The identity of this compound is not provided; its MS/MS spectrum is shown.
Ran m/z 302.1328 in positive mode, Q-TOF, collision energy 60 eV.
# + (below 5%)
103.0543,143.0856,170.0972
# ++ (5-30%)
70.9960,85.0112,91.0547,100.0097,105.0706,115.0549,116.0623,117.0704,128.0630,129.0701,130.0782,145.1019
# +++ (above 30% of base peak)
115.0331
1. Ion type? [M+H]+
2. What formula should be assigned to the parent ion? C16H20N3OS+
3. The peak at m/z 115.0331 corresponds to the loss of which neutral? C12H13NO
4. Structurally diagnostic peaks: 91.0547 = benzyl/tropylium
5. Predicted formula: C16H19N3OS
6. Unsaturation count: 9
7. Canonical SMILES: CCc1nnsc1C(=O)NCC1CCCc2ccccc21
